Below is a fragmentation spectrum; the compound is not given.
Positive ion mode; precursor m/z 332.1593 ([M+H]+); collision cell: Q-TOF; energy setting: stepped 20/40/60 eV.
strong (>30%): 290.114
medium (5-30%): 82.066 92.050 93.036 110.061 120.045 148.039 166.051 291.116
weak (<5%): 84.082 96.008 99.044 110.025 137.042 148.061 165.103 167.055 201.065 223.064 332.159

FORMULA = C17H21N3O4
RDBE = 9
SMILES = CC1(C)CN(C(=O)C2CC2)CCN1C(=O)c1ccc(C(=O)O)cn1
